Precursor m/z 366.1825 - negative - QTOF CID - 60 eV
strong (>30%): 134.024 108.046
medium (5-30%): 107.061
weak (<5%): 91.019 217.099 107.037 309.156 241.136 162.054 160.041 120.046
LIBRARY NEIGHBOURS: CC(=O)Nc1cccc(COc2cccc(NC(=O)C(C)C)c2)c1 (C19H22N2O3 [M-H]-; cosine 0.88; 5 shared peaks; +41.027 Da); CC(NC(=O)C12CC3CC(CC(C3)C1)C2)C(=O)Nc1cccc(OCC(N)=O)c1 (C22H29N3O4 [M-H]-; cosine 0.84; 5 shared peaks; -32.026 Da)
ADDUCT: [M-H]-
CANDIDATE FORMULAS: C13H27ClFN7O2 (-0.3 ppm), C21H25N3O3 (+0.5 ppm), C18H29ClF3NO (+2.2 ppm), C11H26FN9O2S (-4.5 ppm), C13H30ClN7OS (-6.3 ppm); 46 CHNOPSFCl formulas within 10 ppm
FORMULA: C21H25N3O3
FRAGMENTS: 217.099 C12H13N2O2-; 134.024 C7H4NO2-; 108.046 C6H6NO-; 107.061 C6H7N2-; 91.019 C6H3O-
SMILES: NC(=O)COc1cccc(NC(=O)C2CCN(Cc3ccccc3)CC2)c1
